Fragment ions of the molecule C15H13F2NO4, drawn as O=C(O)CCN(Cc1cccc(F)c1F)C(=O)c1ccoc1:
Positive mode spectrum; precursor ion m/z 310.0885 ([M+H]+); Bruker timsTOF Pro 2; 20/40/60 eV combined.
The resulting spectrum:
       m/e         RA
    95.013        100
    98.024          2
   101.020          3
   127.036         52
   156.063         33
   166.051          3
   195.062          2
   221.042          5
   250.068          9
   292.079          8
   310.089          2
CCS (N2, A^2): 161.5
